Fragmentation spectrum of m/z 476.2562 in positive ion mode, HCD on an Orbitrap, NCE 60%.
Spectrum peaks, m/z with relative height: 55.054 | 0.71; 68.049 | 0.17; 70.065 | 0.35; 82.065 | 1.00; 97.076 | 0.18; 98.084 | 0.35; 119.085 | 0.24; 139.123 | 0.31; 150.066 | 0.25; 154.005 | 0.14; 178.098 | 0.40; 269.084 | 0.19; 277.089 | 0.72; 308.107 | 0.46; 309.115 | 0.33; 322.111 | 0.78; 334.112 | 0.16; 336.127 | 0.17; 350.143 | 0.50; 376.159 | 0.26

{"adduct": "[M+H]+", "neutral_mass": "475.2496", "formula": "C26H30FN7O", "rdbe": "15", "name": "ALK2-IN-4", "smiles": "N1(c2cnc3c(-c4ccnc5cc(F)c(OC)cc45)cnn3c2)CCC(N2CCN(C)CC2)CC1"}
